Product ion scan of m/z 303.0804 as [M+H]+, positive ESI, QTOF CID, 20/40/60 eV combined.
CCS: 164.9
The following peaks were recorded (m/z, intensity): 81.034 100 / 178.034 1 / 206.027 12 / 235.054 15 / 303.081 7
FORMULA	C15H14N2O3S
GROUPS	furan, thiophene, pyrimidine
SMILES	O=c1[nH]c2sc3c(c2c(=O)n1Cc1ccco1)CCCC3
